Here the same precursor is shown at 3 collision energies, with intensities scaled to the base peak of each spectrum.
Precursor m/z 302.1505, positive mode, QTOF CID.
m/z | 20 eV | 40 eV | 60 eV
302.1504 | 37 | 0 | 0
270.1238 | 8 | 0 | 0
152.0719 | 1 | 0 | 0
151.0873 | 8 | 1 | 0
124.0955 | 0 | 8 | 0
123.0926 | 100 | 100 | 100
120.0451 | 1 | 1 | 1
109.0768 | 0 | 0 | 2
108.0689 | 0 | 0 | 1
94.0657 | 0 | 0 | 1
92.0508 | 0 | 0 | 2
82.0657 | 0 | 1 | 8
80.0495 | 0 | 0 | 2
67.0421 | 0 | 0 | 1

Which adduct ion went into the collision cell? [M+H]+. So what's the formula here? C16H19N3O3. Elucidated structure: COC(=O)c1ccccc1NC(=O)Cc1c(C)nn(C)c1C.
